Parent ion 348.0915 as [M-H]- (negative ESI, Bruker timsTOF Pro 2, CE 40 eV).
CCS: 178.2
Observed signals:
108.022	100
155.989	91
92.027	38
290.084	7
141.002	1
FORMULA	C17H19NO5S
SMILES	Cc1ccc(C)c(N(C)S(=O)(=O)c2ccc(OCC(=O)O)cc2)c1
